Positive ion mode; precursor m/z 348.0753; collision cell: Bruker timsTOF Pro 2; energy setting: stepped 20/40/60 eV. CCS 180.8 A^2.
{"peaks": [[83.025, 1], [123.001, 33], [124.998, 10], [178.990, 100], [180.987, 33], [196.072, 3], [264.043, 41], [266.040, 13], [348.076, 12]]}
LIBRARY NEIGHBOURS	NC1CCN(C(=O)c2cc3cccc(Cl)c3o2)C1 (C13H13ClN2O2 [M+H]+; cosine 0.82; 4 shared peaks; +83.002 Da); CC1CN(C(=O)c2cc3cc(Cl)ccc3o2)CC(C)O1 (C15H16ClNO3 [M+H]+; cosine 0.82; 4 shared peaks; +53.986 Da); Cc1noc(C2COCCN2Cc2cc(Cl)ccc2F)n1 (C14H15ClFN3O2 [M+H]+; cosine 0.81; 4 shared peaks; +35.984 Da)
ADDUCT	[M+H]+
FORMULA	C16H14ClN3O4
SMILES	Cc1noc(C2CC(O)CN2C(=O)c2cc3cc(Cl)ccc3o2)n1
